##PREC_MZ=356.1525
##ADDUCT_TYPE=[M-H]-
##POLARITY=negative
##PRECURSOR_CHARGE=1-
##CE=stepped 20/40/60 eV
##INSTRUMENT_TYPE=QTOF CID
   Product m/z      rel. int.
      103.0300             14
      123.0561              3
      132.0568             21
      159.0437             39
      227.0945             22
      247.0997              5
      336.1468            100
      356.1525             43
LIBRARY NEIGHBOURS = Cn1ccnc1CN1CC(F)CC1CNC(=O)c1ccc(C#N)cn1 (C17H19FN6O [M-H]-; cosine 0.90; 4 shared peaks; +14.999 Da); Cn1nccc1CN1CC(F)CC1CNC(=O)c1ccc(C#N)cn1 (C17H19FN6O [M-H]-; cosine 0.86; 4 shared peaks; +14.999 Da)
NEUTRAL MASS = 357.1601
CANDIDATE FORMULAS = C15H24ClF4N3 (+0.8 ppm), C18H20FN5O2 (-0.9 ppm), C10H27N7O3S2 (-5.3 ppm); 51 CHNOPSFCl formulas within 10 ppm
FORMULA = C18H20FN5O2
SMILES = c1(C)onc(C)c1CN1CC(F)CC1CNC(=O)c1ccc(C#N)cn1
